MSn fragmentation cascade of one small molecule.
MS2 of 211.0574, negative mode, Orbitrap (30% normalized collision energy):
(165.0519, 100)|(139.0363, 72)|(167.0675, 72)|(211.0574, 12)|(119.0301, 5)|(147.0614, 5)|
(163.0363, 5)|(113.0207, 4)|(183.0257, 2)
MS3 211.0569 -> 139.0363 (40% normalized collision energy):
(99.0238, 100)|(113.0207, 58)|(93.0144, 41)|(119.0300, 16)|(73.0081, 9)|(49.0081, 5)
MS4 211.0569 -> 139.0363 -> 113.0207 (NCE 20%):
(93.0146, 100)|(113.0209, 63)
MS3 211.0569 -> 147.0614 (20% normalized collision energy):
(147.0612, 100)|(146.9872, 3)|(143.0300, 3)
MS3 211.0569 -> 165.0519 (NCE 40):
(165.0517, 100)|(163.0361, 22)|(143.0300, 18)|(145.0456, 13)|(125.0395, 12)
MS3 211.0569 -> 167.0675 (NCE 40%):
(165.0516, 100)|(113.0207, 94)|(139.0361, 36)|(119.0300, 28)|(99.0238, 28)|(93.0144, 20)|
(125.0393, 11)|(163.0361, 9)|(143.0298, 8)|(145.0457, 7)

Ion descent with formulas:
C11H9F2O2- -(C3H4O2)-> C8H5F2- -(C2H2)-> C6H3F2-
C11H9F2O2- -(CHFO2)-> C10H8F-
C11H9F2O2- -(CH2O2)-> C10H7F2-
C11H9F2O2- -(CO2)-> C10H9F2-
Which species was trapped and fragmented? [M-H]-
Anyone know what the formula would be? C11H10F2O2
What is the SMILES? CC1(c2ccc(F)c(F)c2)CC1C(=O)O
